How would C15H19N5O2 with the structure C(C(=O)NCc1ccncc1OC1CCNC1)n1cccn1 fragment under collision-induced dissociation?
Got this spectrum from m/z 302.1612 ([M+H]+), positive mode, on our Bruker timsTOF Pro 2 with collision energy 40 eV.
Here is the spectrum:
S [over 30%] at m/z 123.0558,108.0448,70.0653,126.0670,81.0449.
M [5 to 30%] at m/z 233.1039,177.1020,165.0651,80.0495,109.0395,125.0708,68.0496.
